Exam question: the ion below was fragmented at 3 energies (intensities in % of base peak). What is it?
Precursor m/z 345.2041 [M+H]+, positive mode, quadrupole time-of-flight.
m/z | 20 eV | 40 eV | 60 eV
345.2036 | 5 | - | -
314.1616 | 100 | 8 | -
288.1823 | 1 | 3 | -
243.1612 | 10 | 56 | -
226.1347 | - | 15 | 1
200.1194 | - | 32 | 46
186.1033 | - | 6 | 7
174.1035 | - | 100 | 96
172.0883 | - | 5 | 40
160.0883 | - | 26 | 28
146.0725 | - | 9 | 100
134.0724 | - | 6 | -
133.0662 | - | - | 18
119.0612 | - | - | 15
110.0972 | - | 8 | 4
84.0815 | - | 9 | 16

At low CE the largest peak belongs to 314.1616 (C16H20N5O2+); by high CE, 146.0725 (C8H8N3+) is largest.
Question: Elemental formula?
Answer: C17H24N6O2
Question: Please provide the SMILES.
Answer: CNC(=O)NC(=O)C(C)N1CCCN(c2nc3ccccc3[nH]2)CC1
